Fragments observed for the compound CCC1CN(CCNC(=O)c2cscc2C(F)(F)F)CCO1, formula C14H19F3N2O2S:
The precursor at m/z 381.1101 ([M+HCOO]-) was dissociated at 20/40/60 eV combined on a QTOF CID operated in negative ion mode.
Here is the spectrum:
"MZ","I [%]","annotation"
"337.085","25",""
"337.078","10",""
"335.105","7","C14H18F3N2O2S-"
"150.984","100","C5H2F3S-"
"130.977","17","C5HF2S-"
